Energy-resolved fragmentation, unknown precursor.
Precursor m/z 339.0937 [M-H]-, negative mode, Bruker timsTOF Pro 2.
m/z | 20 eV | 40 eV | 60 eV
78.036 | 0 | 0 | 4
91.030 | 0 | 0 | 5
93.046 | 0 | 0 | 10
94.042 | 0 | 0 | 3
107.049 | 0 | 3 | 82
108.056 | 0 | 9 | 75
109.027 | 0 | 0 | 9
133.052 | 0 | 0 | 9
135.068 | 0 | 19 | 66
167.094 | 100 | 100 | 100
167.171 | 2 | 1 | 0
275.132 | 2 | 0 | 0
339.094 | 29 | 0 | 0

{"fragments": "167.094 C7H11N4O-; 135.068 C6H7N4-; 108.056 C5H6N3-; 93.046 C5H5N2-", "formula": "C14H17FN4O3S", "smiles": "c1(CS(=O)(=O)N2CC(OC)C(c3c[nH]nn3)C2)ccccc1F"}
